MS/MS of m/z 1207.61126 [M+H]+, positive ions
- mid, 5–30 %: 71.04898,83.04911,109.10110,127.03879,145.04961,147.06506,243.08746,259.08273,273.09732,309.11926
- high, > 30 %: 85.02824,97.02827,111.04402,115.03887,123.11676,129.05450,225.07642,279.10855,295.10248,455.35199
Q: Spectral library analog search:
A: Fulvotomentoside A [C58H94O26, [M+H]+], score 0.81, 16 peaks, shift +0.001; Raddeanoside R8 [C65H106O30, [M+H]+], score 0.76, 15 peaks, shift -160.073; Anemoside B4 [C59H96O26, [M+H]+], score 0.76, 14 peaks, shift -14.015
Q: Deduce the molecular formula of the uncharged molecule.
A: C58H94O26
Q: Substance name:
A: Jujuboside A
Q: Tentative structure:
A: O1C(C=C(C)C)CC(C)(O)C2C3CCC4C5(C)CCC(OC6OCC(O)C(OC7OC(COC8OC(CO)C(O)C(O)C8O)C(O)C(O)C7OC7OCC(O)C(O)C7O)C6OC6OC(C)C(O)C(O)C6O)C(C)(C)C5CCC4(C)C34COC12C4
Q: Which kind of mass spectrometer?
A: Orbitrap ID-X
Q: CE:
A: NCE 20%
